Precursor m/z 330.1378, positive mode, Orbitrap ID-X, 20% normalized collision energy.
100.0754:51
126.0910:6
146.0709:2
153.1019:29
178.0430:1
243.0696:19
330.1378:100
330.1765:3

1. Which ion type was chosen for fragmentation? [M+H]+
2. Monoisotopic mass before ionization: 329.1310
3. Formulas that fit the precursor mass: C16H19N5OS (-1.5 ppm), C8H21ClFN9S (-2.4 ppm), C13H25F2NO2S2 (+3.2 ppm); 18 CHNOPSFCl formulas within 5 ppm
4. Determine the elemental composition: C16H19N5OS
5. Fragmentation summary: 243.0696 C12H11N4S+; 126.0910 C7H12NO+; 100.0754 C5H10NO+
6. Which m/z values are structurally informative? 100.0754 = methylene-morpholinium
7. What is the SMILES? c1ccc(-c2nnc3sc(CCCN4CCOCC4)nn23)cc1
